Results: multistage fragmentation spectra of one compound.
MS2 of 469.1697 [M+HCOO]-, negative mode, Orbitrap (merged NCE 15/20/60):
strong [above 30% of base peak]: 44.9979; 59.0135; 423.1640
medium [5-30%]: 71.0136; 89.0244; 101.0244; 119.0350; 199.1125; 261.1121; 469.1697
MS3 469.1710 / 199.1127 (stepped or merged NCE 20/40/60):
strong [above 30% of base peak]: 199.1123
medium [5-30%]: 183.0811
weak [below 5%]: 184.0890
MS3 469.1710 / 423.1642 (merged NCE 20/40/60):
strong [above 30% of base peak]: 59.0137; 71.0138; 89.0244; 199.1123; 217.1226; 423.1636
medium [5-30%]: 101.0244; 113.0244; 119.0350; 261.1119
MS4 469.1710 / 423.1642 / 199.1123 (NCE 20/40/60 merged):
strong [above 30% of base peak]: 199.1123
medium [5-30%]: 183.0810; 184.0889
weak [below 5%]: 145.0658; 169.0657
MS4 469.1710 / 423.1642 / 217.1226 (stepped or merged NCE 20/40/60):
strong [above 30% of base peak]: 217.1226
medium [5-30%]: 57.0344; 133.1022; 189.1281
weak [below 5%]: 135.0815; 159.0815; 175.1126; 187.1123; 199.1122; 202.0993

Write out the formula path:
C22H29O11-, minus C8H14O10 gives C14H15O-
C22H29O11-, minus CH2O2 gives C21H27O9-, minus C7H12O8 gives C14H15O-
C22H29O11-, minus CH2O2 gives C21H27O9-, minus C7H10O7 gives C14H17O2-
Formula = C21H28O9
Class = Organic oxygen compounds > Organooxygen compounds > Carbohydrates and carbohydrate conjugates
Np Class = Terpenoids > Sesquiterpenoids
Name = Crepidiaside B
Smiles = CC1=C2C(=O)C=C(COC3OC(CO)C(O)C(O)C3O)C2C2OC(=O)C(C)C2CC1
Reported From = Cichorium intybus, Cichorium endivia, Lactuca virosa, Cichorium pumilum and 5 more
